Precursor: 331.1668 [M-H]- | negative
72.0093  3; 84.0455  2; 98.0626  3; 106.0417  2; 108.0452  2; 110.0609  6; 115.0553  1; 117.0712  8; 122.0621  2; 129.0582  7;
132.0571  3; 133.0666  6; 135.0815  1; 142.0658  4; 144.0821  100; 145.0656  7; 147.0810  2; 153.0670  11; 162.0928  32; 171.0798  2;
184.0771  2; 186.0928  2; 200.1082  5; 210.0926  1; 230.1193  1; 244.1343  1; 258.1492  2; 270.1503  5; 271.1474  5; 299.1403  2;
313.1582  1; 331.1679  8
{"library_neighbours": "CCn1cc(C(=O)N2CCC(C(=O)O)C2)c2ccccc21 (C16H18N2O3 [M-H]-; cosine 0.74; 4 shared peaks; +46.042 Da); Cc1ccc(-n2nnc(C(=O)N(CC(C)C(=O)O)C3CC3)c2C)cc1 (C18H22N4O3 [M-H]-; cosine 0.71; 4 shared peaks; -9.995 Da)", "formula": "C18H24N2O4", "smiles": "COc1ccccc1C1(CNC(=O)C2CCC(C(=O)O)NC2)CC1", "instrument": "Bruker timsTOF Pro 2", "collision_energy": "40 eV", "ccs": "187.9"}
